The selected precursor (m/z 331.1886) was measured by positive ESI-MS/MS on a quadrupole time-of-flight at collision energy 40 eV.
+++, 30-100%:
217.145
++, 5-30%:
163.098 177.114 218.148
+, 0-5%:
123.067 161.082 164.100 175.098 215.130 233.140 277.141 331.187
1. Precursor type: [M+H]+
2. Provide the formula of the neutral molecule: C16H22N6O2
3. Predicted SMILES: Cn1cc(OC2CN(c3cc(NCC4CC4)ncn3)CC2O)cn1
4. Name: (3R,4R)-1-{6-[(cyclopropylmethyl)amino]pyrimidin-4-yl}-4-[(1-methyl-1H-pyrazol-4-yl)oxy]pyrrolidin-3-ol
